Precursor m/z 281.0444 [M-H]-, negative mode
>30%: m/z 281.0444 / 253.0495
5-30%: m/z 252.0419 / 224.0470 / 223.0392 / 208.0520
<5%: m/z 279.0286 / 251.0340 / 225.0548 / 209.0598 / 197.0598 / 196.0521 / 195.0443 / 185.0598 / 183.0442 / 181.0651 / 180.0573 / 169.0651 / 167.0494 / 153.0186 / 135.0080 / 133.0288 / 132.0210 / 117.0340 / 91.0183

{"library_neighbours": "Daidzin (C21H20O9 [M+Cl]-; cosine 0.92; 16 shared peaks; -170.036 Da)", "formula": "C16H10O5", "fragments": "253.0495 C15H9O4-; 224.0470 C14H8O3-; 223.0392 C14H7O3-", "rdbe": "12", "class": "Phenylpropanoids and polyketides > Isoflavonoids", "np_class": "Shikimates and Phenylpropanoids > Isoflavonoids", "smiles": "c1cc2c(=O)c(-c3ccc4c(c3)OCO4)coc2cc1O", "name": "Pseudobaptigenin", "main_family": "Fabaceae", "instrument": "Orbitrap ID-X", "collision_energy": "stepped or merged NCE 20/45/60"}
